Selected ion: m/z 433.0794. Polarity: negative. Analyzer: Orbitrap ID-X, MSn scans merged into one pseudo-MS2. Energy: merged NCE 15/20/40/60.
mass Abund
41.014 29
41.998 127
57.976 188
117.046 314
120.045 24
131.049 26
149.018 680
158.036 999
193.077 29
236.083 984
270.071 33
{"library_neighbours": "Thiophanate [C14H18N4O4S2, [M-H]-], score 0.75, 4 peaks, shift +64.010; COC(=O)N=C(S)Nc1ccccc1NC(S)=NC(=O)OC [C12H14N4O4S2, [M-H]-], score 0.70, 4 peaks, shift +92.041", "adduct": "[M-H]-", "formula": "C22H18N4O2S2", "precursor_ion": "C22H17N4O2S2-", "smiles": "O=C(NC(=S)Nc1ccccc1NC(=S)NC(=O)c1ccccc1)c1ccccc1", "name": "N-[[2-(benzoylcarbamothioylamino)phenyl]carbamothioyl]benzamide"}
